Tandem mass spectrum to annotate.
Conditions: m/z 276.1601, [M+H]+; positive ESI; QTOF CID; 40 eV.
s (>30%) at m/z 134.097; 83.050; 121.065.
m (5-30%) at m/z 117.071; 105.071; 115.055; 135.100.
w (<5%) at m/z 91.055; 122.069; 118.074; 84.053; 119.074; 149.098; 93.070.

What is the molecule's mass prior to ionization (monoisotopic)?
275.1521
Composition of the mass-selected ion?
C16H22NO3+
Which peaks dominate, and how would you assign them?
134.097 C9H12N+; 121.065 C8H9O+; 117.071 C9H9+; 105.071 C8H9+; 83.050 C5H7O+
Formula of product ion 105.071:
C8H9+
Neutral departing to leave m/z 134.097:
C7H10O3
Give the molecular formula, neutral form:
C16H21NO3
double_bond_equivalents:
7
Present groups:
ester, amide, methoxy, benzene ring
Any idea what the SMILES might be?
COC(=O)C(C)(CNC(=O)C1CC1C)c1ccccc1
